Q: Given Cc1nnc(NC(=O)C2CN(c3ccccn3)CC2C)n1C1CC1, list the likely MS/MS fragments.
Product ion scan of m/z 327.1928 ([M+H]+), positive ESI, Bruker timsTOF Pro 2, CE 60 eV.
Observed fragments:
#m/z|Int.|label
78.034|0.79|C5H4N+
95.050|0.14|C6H7O+
107.061|0.45|C6H7N2+
119.061|0.34|C7H7N2+
130.066|0.21|C9H8N+
139.099|0.21|C6H11N4+
144.081|0.55|C10H10N+
145.076|0.36|C9H9N2+
146.084|0.46|C9H10N2+
156.070|0.48|C10H8N2+
159.093|0.15|C10H11N2+
161.109|0.29|C10H13N2+
170.084|0.14|C11H10N2+
171.092|1.00|C11H11N2+
174.079|0.13|
189.104|0.20|C11H13N2O+
Collision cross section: 180.2
